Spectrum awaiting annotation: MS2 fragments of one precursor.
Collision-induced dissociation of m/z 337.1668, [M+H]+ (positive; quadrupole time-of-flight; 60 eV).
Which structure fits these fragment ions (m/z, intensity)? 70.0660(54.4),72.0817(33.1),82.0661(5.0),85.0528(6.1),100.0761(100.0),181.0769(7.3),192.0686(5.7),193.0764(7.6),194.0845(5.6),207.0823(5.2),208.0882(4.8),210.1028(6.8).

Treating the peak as [M+H]+ leaves a neutral of 337.1668 - 1.0073 = 336.1595 Da.
Candidate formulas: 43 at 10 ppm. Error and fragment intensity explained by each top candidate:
C19H20N4O2 +2.7 ppm, 60%
C11H24N6O4S +4.6 ppm, 60%
C12H17FN10O +7.3 ppm, 60%
Tied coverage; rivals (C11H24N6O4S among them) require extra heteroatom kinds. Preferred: C19H20N4O2, +2.7 ppm, RDBE 12.
Here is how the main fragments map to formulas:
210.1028 C13H12N3+, loss of C6H9NO2
194.0845 C13H10N2+, loss of C6H11N2O2
193.0764 C13H9N2+, loss of C6H12N2O2
192.0686 C13H8N2+, loss of C6H13N2O2
100.0761 C5H10NO+, loss of C14H11N3O; methylene-morpholinium
72.0817 C4H10N+, loss of C15H11N3O2
70.0660 C4H8N+, loss of C15H13N3O2
Parts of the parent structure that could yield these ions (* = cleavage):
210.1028 *Nc1ccc(-n2ncc3ccccc32)cc1
194.0845 *c1ccc(-n2ncc3ccccc32)cc1
193.0764 *c1ccc(-n2ncc3ccccc32)cc1
192.0686 *c1ccc(-n2ncc3ccccc32)cc1
Best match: N-[4-(1H-indazol-1-yl)phenyl]-4-methylmorpholine-2-carboxamide (C19H20N4O2), SMILES CN1CCOC(C(=O)Nc2ccc(-n3ncc4ccccc43)cc2)C1
